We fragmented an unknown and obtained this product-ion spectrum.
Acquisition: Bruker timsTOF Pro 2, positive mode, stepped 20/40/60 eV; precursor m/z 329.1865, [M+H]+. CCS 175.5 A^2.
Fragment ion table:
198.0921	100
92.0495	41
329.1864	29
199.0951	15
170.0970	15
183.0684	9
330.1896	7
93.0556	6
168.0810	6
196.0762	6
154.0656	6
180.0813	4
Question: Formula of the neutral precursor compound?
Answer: C19H24N2O3
Question: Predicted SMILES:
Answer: OC1(CNCc2ccccc2OCc2ccccn2)CCOCC1
